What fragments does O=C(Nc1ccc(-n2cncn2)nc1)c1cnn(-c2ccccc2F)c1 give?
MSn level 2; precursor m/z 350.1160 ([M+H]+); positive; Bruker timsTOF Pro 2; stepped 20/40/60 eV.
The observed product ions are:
strong (>30%): 189.047 [C10H6FN2O+] 323.106 350.117 [C17H13FN7O+]
medium (5-30%): 135.067 161.048 281.084 [C15H10FN4O+]
weak (<5%): 119.025 [C6H3N2O+] 122.041 134.042 136.054 162.038 226.078
CCS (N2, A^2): 194.0
